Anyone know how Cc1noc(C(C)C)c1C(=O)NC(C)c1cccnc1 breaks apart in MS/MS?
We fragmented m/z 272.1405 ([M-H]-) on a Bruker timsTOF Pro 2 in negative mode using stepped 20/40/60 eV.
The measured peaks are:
[83.050,6] [124.077,43](C7H10NO-) [147.056,14](C8H7N2O-) [166.074,15](C8H10N2O2-) [215.119,10] [256.109,6](C14H14N3O2-) [257.118,10](C14H15N3O2-) [272.141,100](C15H18N3O2-)
CCS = 167.6
